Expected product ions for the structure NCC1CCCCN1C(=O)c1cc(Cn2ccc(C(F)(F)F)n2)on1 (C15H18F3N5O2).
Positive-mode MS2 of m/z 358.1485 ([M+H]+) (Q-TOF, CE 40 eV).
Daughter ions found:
- Abundant, 30-100%: 341.123 [C15H16F3N4O2+]
- Less abundant, 5-30%: 79.055,81.071 [C6H9+],96.082 [C6H10N+],98.097 [C6H12N+],141.103 [C7H13N2O+],149.033 [C5H4F3N2+],151.088,177.103,198.048,244.033 [C9H5F3N3O2+]
- Low abundance, 0-5%: 82.030,96.045,124.077,149.108,216.039 [C8H5F3N3O+],230.055,262.044 [C12H6F2N3O2+],313.092 [C13H12F3N4O2+],340.139 [C15H17F3N5O+]
Collision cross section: 189.2
